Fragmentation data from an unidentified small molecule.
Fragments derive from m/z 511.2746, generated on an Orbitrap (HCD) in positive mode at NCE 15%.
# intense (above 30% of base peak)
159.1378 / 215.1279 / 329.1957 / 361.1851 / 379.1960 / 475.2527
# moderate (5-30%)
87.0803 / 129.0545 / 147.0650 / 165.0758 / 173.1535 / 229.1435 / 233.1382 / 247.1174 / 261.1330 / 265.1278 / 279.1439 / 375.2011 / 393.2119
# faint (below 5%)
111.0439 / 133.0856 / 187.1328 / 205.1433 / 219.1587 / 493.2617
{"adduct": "[M+H]+", "formula": "C23H42O12", "class": "Peptidomimetics / Depsipeptides", "smiles": "CCC(C)C(O)C(=O)OC(C(=O)OC(C(=O)OCC(O)C(O)C(O)C(O)CO)C(C)CC)C(C)C"}
